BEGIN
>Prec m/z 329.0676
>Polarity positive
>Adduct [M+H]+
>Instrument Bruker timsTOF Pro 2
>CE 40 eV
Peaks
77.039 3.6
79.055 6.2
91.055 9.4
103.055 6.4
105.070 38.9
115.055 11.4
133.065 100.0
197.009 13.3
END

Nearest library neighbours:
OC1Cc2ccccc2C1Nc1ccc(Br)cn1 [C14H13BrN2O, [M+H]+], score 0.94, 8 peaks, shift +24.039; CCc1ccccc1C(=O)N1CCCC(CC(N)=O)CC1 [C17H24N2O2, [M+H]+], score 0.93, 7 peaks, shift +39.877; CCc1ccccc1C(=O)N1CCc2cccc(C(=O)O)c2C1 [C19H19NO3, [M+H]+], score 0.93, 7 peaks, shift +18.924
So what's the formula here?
C15H12ClF3N2O
Determine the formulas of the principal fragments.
197.009 C6H5ClF3N2+; 133.065 C9H9O+; 115.055 C9H7+; 105.070 C8H9+; 103.055 C8H7+
Substructure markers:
77.039 = phenyl
Suggested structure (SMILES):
OC1Cc2ccccc2C1Nc1ncc(C(F)(F)F)cc1Cl
What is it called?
(1R,2S)-1-{[3-chloro-5-(trifluoromethyl)pyridin-2-yl]amino}-2,3-dihydro-1H-inden-2-ol
